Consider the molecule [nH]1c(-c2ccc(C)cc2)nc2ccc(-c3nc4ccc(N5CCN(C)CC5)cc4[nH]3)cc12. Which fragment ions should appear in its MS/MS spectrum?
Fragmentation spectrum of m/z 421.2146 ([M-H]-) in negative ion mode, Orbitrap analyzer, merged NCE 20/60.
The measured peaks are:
> pk 322.1208 6 (C21H14N4-)
> pk 336.1350 5 (C22H16N4-)
> pk 337.1318 32 (C21H15N5-)
> pk 350.1393 44 (C22H16N5-)
> pk 362.1393 63 (C23H16N5-)
> pk 364.1549 6 (C23H18N5-)
> pk 421.2129 100 (C26H25N6-)
